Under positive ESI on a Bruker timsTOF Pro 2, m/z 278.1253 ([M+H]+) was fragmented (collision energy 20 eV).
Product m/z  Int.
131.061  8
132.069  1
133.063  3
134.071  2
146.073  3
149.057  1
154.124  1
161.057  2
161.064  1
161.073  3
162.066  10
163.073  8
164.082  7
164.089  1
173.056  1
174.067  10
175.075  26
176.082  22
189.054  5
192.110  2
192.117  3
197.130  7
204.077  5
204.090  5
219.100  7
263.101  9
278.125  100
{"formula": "C12H15N5O3", "groups": "amide; methoxy; benzene ring", "smiles": "c1(NC(=O)COCC)ccc(OC)c(-n2cnnn2)c1"}
